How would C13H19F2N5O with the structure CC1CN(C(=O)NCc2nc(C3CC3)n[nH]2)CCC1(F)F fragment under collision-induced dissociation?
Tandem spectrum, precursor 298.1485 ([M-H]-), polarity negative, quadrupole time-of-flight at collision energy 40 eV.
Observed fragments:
| m/z | rel. int. | ion |
|---|---|---|
| 177.089 | 7 |  |
| 177.082 | 11 |  |
| 164.073 | 4 |  |
| 163.063 | 100 | C7H7N4O- |
| 157.077 | 48 |  |
| 137.083 | 53 | C6H9N4- |
| 135.068 | 45 | C6H7N4- |
| 121.065 | 13 |  |
| 108.057 | 86 | C5H6N3- |
| 107.052 | 3 |  |
| 107.023 | 5 |  |
